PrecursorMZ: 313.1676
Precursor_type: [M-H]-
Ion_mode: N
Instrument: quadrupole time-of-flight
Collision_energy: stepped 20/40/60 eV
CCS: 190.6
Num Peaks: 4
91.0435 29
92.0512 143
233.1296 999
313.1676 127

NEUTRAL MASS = 314.1743
CANDIDATE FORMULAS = C17H22N4O2 (+1.9 ppm), C14H26ClF3N2 (+3.9 ppm), C12H28FN2O4P (-7.0 ppm), C13H28ClFN2O3 (-7.6 ppm); 28 CHNOPSFCl formulas within 10 ppm
FORMULA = C17H22N4O2
SMILES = c1cc(NCc2cc[nH]n2)ccc1C(=O)N1CC(C)OC(C)C1
